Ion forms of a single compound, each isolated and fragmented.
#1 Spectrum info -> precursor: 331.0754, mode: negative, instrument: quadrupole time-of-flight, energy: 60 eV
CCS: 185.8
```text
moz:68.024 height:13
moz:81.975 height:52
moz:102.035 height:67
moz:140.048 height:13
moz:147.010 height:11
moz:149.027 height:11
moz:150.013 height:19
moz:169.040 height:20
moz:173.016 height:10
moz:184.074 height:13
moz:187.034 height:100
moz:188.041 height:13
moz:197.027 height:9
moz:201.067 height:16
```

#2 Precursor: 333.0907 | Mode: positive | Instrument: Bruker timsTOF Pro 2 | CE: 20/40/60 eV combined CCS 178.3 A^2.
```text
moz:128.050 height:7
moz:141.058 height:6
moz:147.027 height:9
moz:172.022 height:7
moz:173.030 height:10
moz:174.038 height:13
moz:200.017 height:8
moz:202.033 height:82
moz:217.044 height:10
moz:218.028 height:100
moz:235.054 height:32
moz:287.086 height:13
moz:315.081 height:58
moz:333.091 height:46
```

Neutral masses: 332.0827 from 331.0754 as [M-H]-; 332.0834 from 333.0907 as [M+H]+.
{"formula": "C16H16N2O4S", "fragments": "from the [M-H]- precursor, 187.034 C10H7N2S-; 102.035 C7H4N-; 81.975 C3NS-", "name": "2-(3-{[(oxolan-2-yl)formamido]methyl}phenyl)-1,3-thiazole-4-carboxylic acid", "smiles": "C1COC(C(=O)NCc2cccc(-c3nc(C(=O)O)cs3)c2)C1"}
